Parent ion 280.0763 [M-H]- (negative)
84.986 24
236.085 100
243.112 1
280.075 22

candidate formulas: C12H15N3O3S (+0.6 ppm), C11H17ClFNO4 (+2.0 ppm), C12H18ClF2NS (+6.8 ppm); 34 CHNOPSFCl formulas within 10 ppm
formula: C12H15N3O3S
neutral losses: CO2 (carbon dioxide) to 236.085
smiles: O=C(O)CC1CC2(CCC2)CN1C(=O)c1cnsn1
name: 2-[6-(1,2,5-thiadiazole-3-carbonyl)-6-azaspiro[3.4]octan-7-yl]acetic acid
instrument: Bruker timsTOF Pro 2
collision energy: 20 eV
ccs: 185.3
